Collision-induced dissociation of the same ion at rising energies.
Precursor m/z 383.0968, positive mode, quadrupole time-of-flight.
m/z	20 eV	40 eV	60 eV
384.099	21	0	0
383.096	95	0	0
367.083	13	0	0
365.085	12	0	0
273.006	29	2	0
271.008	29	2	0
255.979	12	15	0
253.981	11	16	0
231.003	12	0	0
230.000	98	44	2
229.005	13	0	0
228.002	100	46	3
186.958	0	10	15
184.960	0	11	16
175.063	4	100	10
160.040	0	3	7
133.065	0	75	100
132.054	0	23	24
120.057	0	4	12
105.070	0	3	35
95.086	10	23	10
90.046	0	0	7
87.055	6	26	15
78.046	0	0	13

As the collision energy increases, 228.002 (C9H11BrNO+) gives way to 133.065 (C9H9O+) as the dominant ion.
1. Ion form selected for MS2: [M+H]+
2. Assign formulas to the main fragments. 365.085 C17H22BrN2O2+, 271.008 C10H12BrN2O2+, 253.981 C10H9BrNO2+, 228.002 C9H11BrNO+, 184.960 C7H6BrO+, 175.063 C10H9NO2+, 133.065 C9H9O+, 120.057 C8H8O+
3. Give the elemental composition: C17H23BrN2O3
4. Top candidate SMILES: O=C(NC1CCCC1CCO)N1CCOc2cc(Br)ccc2C1
5. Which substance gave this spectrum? 8-bromo-N-[2-(2-hydroxyethyl)cyclopentyl]-2,3,4,5-tetrahydro-1,4-benzoxazepine-4-carboxamide
